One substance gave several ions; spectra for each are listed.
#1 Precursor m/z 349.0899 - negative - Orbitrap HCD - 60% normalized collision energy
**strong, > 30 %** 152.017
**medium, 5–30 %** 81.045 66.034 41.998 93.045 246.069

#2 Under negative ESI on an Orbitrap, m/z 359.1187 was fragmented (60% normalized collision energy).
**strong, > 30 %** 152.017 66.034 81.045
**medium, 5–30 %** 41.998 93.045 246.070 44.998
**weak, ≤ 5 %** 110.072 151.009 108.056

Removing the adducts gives 314.1205 from 349.0899 as [M+Cl]-, 314.1205 from 359.1187 as [M+HCOO]-.
1. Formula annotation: C16H18N4OS
2. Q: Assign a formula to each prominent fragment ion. from the [M+HCOO]- precursor, 246.070 C12H12N3OS-, 93.045 C5H5N2-, 81.045 C4H5N2-, 66.034 C4H4N-, 41.998 CNO-
3. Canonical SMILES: O=C(CC(c1ccsc1)n1cccc1)NCCc1cnc[nH]1
